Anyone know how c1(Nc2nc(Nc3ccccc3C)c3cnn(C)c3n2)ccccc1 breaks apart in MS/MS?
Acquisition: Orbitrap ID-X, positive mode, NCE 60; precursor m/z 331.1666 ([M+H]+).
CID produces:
# over 30%
91.054, 97.063, 106.065, 116.049, 121.051, 213.113, 224.093, 331.166
